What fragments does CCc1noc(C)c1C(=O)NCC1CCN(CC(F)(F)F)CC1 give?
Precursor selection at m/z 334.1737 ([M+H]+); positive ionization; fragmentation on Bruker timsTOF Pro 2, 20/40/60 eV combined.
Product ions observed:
LARGE (above 30% of base peak) at m/z 334.175 [C15H23F3N3O2+] / 138.055 [C7H8NO2+] / 96.045 / 180.100 [C8H13F3N+].
MEDIUM (5-30%) at m/z 68.014.
SMALL (below 5%) at m/z 126.053 [C4H7F3N+] / 112.038 [C3H5F3N+].
CCS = 174.2
